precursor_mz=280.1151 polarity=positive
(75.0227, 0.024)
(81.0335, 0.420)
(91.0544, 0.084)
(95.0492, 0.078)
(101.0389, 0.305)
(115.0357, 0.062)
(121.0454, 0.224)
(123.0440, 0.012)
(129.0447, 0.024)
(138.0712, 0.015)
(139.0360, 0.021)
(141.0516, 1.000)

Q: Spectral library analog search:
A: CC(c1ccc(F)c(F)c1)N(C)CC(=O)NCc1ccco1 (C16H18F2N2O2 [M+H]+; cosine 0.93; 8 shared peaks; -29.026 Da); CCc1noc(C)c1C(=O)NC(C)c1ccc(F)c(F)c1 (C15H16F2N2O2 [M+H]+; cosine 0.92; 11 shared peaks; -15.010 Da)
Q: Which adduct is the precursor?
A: [M+H]+
Q: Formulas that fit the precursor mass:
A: C18H17NS (-1.2 ppm), C15H15F2NO2 (+2.6 ppm), C9H17N3O7 (+4.2 ppm), C15H18FNOS (-5.3 ppm), C11H22NO3PS (+7.2 ppm); 22 CHNOPSFCl formulas within 10 ppm
Q: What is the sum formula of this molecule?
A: C15H15F2NO2
Q: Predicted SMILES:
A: N(C(=O)CCc1ccco1)C(C)c1ccc(F)c(F)c1
Q: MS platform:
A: Bruker timsTOF Pro 2
Q: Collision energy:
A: 40 eV
Q: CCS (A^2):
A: 163.3
